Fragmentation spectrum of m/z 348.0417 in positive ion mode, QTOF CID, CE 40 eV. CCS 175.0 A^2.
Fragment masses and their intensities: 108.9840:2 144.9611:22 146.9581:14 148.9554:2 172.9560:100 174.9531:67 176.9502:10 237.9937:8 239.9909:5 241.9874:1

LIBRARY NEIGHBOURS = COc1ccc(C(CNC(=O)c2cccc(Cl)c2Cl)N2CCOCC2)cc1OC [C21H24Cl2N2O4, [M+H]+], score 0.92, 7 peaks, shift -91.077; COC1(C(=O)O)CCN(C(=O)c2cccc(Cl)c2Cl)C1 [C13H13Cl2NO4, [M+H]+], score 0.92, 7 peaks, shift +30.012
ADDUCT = [M+H]+
NEUTRAL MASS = 347.0341
CANDIDATE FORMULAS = C15H11Cl2N5O (+1.0 ppm), C7H14ClF4N3O4S (+4.2 ppm), C16H11FNO5P (-4.2 ppm); 110 CHNOPSFCl formulas within 10 ppm
FORMULA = C15H11Cl2N5O
RDBE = 12
SMILES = Cc1ccc(-n2nccc2NC(=O)c2cc(Cl)ccc2Cl)nn1
NAME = 2,5-dichloro-N-[1-(6-methylpyridazin-3-yl)-1H-pyrazol-5-yl]benzamide
